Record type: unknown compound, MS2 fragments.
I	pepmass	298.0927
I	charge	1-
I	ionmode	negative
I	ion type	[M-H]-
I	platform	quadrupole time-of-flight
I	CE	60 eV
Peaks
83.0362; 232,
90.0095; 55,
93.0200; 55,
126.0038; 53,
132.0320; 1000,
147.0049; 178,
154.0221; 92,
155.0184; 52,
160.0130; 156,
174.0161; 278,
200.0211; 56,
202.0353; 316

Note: [M-H]- assumed; M = 298.0927 + 1.0073 = 299.1000 Da.
formula_candidates=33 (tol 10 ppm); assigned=C12H12F3N5O; error=+1.9 ppm; rdbe=8
Product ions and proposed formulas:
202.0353 C6H3F3N5-, loss of C6H8O
154.0221 C6H2F2N3-, loss of C6H9FN2O
132.0320 C5H2N5-, loss of C7H9F3O
Bond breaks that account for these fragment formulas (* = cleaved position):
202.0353 *Nc1cc(C(F)(F)F)nc2ncnn12
132.0320 *Nc1cc(*)nc2ncnn12
Conclusion: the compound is OCC1C=CC(Nc2cc(C(F)(F)F)nc3ncnn23)C1, formula C12H12F3N5O.
